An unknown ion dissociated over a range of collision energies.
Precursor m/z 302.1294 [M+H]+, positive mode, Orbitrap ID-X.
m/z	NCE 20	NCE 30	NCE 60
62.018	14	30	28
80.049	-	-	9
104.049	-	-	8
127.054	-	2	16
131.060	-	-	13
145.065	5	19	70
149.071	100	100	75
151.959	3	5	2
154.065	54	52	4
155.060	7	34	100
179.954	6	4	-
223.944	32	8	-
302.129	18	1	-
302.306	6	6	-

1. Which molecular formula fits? C19H15N3O
2. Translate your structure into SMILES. Cc1cc(C)n(N=Cc2ccc3ccccc3c2)c(=O)c1C#N
